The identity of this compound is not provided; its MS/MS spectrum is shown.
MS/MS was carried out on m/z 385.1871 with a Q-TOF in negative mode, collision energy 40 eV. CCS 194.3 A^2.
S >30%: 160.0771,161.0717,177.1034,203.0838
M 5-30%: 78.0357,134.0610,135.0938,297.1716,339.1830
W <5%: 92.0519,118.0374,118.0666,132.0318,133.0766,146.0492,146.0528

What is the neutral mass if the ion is [M+HCOO]-? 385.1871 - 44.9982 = 340.1889 Da.
The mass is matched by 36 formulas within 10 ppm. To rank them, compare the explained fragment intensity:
C19H24N4O2 -3.0 ppm, 100%
C15H20N10 +4.9 ppm, 100%
C12H24N10S -5.0 ppm, 100%
Fragment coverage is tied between C19H24N4O2 and C15H20N10; the assignment is C19H24N4O2 (-3.0 ppm, RDBE 10).
Main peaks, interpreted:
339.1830 C19H23N4O2-, loss of formic acid from the adduct (CH2O2)
297.1716 C17H21N4O-, loss of C3H4O3
203.0838 C11H11N2O2-, loss of C9H14N2O2
177.1034 C10H13N2O-, loss of C10H12N2O3
161.0717 C9H9N2O-, loss of C11H16N2O3
160.0771 C10H10NO-, loss of C10H15N3O3
135.0938 C8H11N2-, loss of C12H14N2O4
134.0610 C8H8NO-, loss of C12H17N3O3
78.0357 C5H4N-, loss of C15H21N3O4
The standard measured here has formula C19H24N4O2 and structure CCC(NC(=O)NC(C)c1cccc(NC(C)=O)c1)c1ccncc1.
